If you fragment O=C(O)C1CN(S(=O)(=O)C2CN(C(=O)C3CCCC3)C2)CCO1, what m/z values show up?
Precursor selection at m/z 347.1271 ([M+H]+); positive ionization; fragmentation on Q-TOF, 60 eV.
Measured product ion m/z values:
67.055	28
69.070	999
70.065	36
84.044	53
84.081	34
86.060	501
98.060	127
112.075	159
116.071	157
132.065	52
144.065	153
158.083	121
CCS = 177.1
